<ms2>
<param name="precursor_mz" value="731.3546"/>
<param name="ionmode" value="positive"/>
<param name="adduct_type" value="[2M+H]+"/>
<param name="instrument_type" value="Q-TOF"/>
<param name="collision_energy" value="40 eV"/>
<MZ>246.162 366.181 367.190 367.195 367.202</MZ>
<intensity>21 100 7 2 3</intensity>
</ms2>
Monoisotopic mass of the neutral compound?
365.1739
Which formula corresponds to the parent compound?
C21H23N3O3
Which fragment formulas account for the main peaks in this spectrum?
366.181 C21H24N3O3+, 246.162 C14H20N3O+
Please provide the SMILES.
O=C1Nc2ccccc2CCC1N1CCN(C(=O)c2ccc(O)cc2)CC1
Proposed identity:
3-[4-(4-hydroxybenzoyl)piperazin-1-yl]-2,3,4,5-tetrahydro-1H-1-benzazepin-2-one
